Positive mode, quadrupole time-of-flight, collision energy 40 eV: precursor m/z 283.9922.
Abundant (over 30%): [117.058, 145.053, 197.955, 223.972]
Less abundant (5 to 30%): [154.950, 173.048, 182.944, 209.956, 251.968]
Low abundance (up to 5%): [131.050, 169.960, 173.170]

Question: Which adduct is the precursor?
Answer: [M+H-CH3OH]+
Question: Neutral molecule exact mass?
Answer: 315.0106
Question: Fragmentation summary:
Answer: 251.968 C10H7BrNO2+; 223.972 C9H7BrNO+; 209.956 C8H5BrNO+; 197.955 C7H5BrNO+; 182.944 C7H4BrO+; 173.048 C10H7NO2+; 169.960 C6H5BrN+; 154.950 C6H4Br+
Question: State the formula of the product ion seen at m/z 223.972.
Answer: C9H7BrNO+
Question: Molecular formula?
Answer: C12H14BrNO4
Question: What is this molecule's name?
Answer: methyl 4-bromo-2-(2-methoxypropanamido)benzoate
Question: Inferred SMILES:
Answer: C(C)(OC)C(=O)Nc1cc(Br)ccc1C(=O)OC
